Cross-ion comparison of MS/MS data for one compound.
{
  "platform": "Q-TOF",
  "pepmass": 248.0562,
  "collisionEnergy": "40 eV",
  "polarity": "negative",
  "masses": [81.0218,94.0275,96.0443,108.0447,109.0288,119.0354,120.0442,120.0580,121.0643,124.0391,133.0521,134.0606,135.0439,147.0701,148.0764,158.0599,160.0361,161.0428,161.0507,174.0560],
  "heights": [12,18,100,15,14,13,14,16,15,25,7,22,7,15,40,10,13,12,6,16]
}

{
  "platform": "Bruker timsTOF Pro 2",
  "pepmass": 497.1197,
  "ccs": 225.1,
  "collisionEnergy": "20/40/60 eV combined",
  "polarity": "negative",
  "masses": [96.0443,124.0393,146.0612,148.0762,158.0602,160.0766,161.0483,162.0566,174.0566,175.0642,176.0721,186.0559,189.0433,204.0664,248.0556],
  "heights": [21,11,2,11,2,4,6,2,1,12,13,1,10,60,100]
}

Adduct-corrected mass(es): 249.0635 from 248.0562 as [M-H]-; 249.0635 from 497.1197 as [2M-H]-.
1. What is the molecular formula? C12H11NO5
2. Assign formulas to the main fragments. from the [M-H]- precursor, 174.0560 C10H8NO2-, 148.0764 C9H10NO-, 124.0391 C6H6NO2-, 108.0447 C6H6NO-, 96.0443 C5H6NO-
3. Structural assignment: Cc1occc1C(=O)NCc1ccc(C(=O)O)o1
